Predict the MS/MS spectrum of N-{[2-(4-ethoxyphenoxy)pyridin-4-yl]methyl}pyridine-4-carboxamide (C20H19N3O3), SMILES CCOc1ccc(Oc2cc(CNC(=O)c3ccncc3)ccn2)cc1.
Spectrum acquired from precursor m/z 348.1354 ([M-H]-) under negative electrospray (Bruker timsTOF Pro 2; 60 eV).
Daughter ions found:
78.0361 8%
108.0221 100%
119.0249 2%
137.0602 9%
Collision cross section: 190.7
